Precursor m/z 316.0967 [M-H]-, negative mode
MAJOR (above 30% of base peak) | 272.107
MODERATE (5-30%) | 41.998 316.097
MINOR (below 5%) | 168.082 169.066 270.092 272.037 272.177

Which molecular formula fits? C20H15NO3
Report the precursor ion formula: C20H14NO3-
Fragment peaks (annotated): 272.107 C19H14NO-; 168.082 C12H10N-; 41.998 CNO-
Name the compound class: Anilides
Output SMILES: c1cc(NC(=O)c2ccccc2C(=O)O)ccc1-c1ccccc1
Any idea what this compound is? Kartogenin
Instrument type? Orbitrap ID-X
Collision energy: stepped or merged NCE 15/20/60
